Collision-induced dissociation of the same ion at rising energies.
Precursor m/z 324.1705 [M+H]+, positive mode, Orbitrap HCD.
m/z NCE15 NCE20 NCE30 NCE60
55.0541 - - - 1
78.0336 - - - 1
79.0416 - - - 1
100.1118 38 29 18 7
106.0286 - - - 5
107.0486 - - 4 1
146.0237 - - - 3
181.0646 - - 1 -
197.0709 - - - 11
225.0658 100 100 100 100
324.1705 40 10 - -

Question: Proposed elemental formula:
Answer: C19H21N3O2
Question: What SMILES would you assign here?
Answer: O=C(Nc1ccccc1C(=O)N1CCCCCC1)c1ccncc1
Question: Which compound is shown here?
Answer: N-[2-(1-azepanylcarbonyl)phenyl]isonicotinamide
